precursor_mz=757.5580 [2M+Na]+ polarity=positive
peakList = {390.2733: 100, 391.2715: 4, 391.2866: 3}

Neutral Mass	367.2835
Formula	C20H37N3O3
Fragments	390.2733 C20H37N3NaO3+
Instrument	Bruker timsTOF Pro 2
Collision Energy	40 eV
Ccs	275.8
